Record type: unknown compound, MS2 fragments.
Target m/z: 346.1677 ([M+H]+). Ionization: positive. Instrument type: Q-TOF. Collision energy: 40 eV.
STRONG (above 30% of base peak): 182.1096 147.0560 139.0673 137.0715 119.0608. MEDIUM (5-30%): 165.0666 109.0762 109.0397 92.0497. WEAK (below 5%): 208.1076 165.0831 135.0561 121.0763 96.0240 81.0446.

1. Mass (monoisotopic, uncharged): 345.1601
2. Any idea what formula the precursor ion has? C17H21FN5O2+
3. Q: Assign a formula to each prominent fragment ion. 182.1096 C9H13FN3+, 139.0673 C7H8FN2+, 119.0608 C7H7N2+
4. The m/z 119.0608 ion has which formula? C7H7N2+
5. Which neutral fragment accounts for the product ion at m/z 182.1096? C8H8N2O2
6. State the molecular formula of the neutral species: C17H20FN5O2
7. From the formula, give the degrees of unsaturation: 10
8. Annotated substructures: amide, pyridine, piperazine, pyrazole, aryl fluoride
9. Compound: 1-(5-fluoropyridin-2-yl)-4-[3-(oxolan-3-yl)-1H-pyrazole-4-carbonyl]piperazine
10. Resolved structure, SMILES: n1cc(F)ccc1N1CCN(C(=O)c2c[nH]nc2C2CCOC2)CC1
